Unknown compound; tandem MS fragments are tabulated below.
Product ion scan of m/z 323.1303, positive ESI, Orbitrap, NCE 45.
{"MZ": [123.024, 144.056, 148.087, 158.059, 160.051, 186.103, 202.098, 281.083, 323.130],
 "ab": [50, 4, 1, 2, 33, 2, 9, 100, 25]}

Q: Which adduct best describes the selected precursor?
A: [M+H]+
Q: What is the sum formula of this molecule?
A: C18H15FN4O
Q: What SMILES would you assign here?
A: CCCn1cnc2ccc(-c3noc(-c4ccccc4F)n3)cc21
Q: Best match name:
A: 6-[5-(2-FLUOROPHENYL)-1,2,4-OXADIAZOL-3-YL]-1-PROPYL-1H-1,3-BENZODIAZOLE
